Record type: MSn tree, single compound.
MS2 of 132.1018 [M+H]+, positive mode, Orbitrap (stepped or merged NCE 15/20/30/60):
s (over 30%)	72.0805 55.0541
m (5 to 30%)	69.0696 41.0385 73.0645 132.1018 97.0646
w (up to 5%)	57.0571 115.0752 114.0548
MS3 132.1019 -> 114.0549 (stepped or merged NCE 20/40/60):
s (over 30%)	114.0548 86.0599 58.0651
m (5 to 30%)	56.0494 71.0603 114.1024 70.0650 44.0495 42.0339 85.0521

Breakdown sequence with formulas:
C6H14NO2+ -(CH6)-> C5H8NO2+
Which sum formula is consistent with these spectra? C6H13NO2. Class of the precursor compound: Organic acids and derivatives > Carboxylic acids and derivatives > Amino acids, peptides, and analogues. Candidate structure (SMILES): CC(C)C(N)CC(=O)O.
